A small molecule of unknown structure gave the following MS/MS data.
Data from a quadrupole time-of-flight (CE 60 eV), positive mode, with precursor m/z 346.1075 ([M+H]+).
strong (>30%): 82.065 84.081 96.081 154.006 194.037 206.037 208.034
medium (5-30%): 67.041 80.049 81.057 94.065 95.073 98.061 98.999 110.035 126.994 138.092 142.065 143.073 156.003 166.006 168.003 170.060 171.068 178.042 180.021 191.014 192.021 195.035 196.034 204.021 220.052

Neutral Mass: 345.0993
Fragments: 206.037 C11H9ClNO+; 154.006 C7H5ClNO+; 96.081 C6H10N+; 84.081 C5H10N+; 82.065 C5H8N+
Formula: C16H16ClN5O2
Rdbe: 11
Smiles: C(=O)(Cn1cncn1)N1CCC(c2nc3cc(Cl)ccc3o2)CC1
Name: 1-[4-(5-chloro-1,3-benzoxazol-2-yl)piperidin-1-yl]-2-(1H-1,2,4-triazol-1-yl)ethan-1-one
